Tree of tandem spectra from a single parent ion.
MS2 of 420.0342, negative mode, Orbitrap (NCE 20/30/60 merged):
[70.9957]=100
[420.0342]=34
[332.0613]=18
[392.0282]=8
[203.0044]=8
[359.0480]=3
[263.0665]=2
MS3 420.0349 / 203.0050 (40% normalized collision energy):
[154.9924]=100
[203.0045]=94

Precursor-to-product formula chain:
C15H8F6N5OS-, minus C10H7N3OS gives C5HF6N2-
Which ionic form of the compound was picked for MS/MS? [M-H]-. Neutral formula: C15H9F6N5OS. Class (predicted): Benzene and substituted derivatives / Anilides. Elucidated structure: Cc1nnsc1C(=O)Nc1ccc(-n2nc(C(F)(F)F)cc2C(F)(F)F)cc1.
